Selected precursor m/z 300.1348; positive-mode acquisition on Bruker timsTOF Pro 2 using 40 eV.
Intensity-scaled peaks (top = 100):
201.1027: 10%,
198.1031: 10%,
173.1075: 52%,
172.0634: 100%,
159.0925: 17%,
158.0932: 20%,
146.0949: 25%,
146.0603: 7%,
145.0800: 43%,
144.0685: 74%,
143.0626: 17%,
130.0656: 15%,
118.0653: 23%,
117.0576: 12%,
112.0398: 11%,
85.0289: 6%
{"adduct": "[M+H]+", "neutral_mass": "299.1270", "precursor_ion": "C16H18N3O3+", "formula": "C16H17N3O3", "groups": "amide; benzene ring; indole", "smiles": "CCn1ccc2cc(NC(=O)COc3cc(C)on3)ccc21"}
